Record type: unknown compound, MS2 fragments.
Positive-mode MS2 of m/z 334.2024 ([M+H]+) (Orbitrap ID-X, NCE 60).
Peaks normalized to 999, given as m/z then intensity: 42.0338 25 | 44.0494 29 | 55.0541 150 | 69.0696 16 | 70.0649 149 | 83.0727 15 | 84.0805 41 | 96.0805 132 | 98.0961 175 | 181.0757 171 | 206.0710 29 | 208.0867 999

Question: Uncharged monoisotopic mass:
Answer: 333.1953
Question: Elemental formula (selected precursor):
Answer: C20H24N5+
Question: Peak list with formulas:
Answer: 208.0867 C13H10N3+; 181.0757 C12H9N2+; 98.0961 C6H12N+; 70.0649 C4H8N+; 55.0541 C4H7+
Question: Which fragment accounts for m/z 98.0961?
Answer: C6H12N+
Question: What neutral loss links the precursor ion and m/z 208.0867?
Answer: C7H14N2
Question: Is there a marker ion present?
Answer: 70.0649 = pyrrolinium (proline/pyrrolidine immonium)
Question: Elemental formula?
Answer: C20H23N5
Question: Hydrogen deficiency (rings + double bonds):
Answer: 12
Question: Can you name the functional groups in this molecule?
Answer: tertiary amine; aniline nitrogen; benzene ring; pyridine; pyrrolidine; pyrimidine
Question: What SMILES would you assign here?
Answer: CN1CCC(CN(C)c2nc(-c3cccnc3)nc3ccccc23)C1
